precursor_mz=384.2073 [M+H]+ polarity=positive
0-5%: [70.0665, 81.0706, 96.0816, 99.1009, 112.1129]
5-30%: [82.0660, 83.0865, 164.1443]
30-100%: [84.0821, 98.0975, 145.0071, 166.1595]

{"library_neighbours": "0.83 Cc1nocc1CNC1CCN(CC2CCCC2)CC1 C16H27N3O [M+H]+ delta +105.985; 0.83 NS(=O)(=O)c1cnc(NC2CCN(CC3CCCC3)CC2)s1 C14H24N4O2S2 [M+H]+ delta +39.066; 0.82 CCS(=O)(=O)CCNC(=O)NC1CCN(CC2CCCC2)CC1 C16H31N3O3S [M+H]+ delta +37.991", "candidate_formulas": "C22H26FN3O2 (-2.3 ppm), C17H29N5O3S (+2.4 ppm), C21H31ClFNO2 (-7.1 ppm); 51 CHNOPSFCl formulas within 10 ppm", "formula": "C17H29N5O3S", "fragments": "166.1595 C11H20N+, 145.0071 C4H5N2O2S+, 98.0975 C6H12N+", "diagnostic_ions": "84.0821 = tetrahydropyridinium (piperidine type)", "smiles": "Cn1cc(S(=O)(=O)NCC(=O)NC2CCN(CC3CCCC3)CC2)cn1", "instrument": "Bruker timsTOF Pro 2", "collision_energy": "60 eV", "ccs": "193.2"}
